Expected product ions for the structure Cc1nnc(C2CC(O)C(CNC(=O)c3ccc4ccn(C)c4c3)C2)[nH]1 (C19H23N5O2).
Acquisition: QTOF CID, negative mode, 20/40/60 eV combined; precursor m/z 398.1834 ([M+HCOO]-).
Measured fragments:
352.178 <1000>[C19H22N5O2-] 334.167 <166>[C19H20N5O-] 176.083 <122>[C9H10N3O-] 173.073 <85>[C10H9N2O-] 160.088 <56>[C9H10N3-] 148.088 <51>[C8H10N3-] 178.099 <49>[C9H12N3O-]
